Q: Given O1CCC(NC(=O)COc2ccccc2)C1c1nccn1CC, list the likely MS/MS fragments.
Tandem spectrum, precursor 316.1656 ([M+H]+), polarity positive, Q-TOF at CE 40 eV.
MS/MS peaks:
97.0765 [19] C5H9N2+
107.0500 [21] C7H7O+
109.0767 [22] C6H9N2+
110.0842 [17] C6H10N2+
123.0925 [23] C7H11N2+
135.0924 [15] C8H11N2+
137.0718 [29] C7H9N2O+
137.1081 [18] C8H13N2+
152.1189 [18] C8H14N3+
153.0907 [13]
162.1032 [34] C9H12N3+
163.1106 [21]
164.1186 [47] C9H14N3+
165.1027 [46] C9H13N2O+
176.1189 [28] C10H14N3+
204.1136 [100] C11H14N3O+
CCS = 176.4
